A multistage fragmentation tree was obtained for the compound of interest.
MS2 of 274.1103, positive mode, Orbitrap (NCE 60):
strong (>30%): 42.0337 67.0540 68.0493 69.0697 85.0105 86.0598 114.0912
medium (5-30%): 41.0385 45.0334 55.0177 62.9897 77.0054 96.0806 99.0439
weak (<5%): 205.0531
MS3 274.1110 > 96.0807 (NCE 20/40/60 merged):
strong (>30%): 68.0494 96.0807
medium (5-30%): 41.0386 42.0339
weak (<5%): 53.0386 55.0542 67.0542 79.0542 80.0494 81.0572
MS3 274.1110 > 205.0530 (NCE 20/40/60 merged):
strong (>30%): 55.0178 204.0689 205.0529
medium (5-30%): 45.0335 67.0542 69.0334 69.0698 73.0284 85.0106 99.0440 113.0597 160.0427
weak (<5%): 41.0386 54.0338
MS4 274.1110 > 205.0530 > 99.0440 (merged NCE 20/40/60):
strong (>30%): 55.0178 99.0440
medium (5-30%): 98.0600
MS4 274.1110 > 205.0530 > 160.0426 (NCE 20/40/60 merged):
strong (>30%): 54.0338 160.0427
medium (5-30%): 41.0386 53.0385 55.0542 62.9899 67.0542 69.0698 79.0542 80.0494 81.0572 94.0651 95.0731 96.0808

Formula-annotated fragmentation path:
C12H20NO4S+ -(C6H10O4S)-> C6H10N+
C12H20NO4S+ -(C4H7N)-> C8H13O4S+ -(C3H6O2S)-> C5H7O2+
Question: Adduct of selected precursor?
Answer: [M+H]+
Question: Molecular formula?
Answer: C12H19NO4S
Question: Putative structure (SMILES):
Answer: O=C(C1CCCCS1(=O)=O)N1CCOCC12CC2
